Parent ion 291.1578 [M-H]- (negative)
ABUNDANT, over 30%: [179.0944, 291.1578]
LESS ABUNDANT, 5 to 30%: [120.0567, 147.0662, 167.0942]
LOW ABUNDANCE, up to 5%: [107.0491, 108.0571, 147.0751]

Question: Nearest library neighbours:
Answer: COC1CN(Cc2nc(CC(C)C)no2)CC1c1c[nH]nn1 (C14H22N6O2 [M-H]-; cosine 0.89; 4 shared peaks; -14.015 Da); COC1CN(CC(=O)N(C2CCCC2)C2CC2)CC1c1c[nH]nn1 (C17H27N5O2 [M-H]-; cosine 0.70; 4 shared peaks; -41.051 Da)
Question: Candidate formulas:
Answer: C15H23F3O2 (+0.2 ppm), C13H20N6O2 (+1.0 ppm), C11H19F3N6 (+9.4 ppm); 18 CHNOPSFCl formulas within 10 ppm
Question: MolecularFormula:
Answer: C13H20N6O2
Question: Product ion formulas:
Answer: 179.0944 C8H11N4O-, 167.0942 C7H11N4O-, 147.0662 C7H7N4-, 120.0567 C6H6N3-
Question: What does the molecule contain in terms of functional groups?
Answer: methoxy, tertiary amine, pyrrolidine
Question: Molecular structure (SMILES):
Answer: CCCc1noc(CN2CC(OC)C(c3c[nH]nn3)C2)n1
Question: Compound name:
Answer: 5-{[(3S,4S)-3-methoxy-4-(1H-1,2,3-triazol-4-yl)pyrrolidin-1-yl]methyl}-3-propyl-1,2,4-oxadiazole
Question: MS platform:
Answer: Bruker timsTOF Pro 2
Question: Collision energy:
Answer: stepped 20/40/60 eV
Question: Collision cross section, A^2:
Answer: 179.2
